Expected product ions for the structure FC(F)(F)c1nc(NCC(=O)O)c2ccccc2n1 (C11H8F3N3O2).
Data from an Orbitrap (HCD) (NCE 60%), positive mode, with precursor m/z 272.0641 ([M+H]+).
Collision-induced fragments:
**>30%** 78.015
**5-30%** 226.059 [C10H7F3N3+],224.063 [C10H8F2N3O+]
**<5%** 129.044 [C8H5N2+],206.052 [C10H6F2N3+],159.055,116.049
